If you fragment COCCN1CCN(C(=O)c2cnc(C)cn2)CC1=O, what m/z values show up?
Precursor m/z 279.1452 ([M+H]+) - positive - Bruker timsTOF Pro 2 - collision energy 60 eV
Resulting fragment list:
66.034 23 C4H4N+
69.046 4 C3H5N2+
70.065 6 C4H8N+
71.073 11 C4H9N+
93.045 90 C5H5N2+
97.078 6 C5H9N2+
111.056 25 C5H7N2O+
120.056 30 C6H6N3+
121.040 6 C6H5N2O+
125.072 20 C6H9N2O+
126.079 100 C6H10N2O+
